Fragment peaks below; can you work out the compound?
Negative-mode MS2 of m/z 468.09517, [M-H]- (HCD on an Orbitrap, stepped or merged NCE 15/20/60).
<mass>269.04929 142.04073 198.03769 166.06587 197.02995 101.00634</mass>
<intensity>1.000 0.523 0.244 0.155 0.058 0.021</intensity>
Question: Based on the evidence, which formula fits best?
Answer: C25H19N5OS2
Question: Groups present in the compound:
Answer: amide; thioether; benzene ring; indole
Question: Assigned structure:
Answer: CCC(Sc1nnc2c(n1)[nH]c1ccccc12)C(=O)N1c2ccccc2Sc2ccccc21
Question: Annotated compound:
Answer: inauhzin
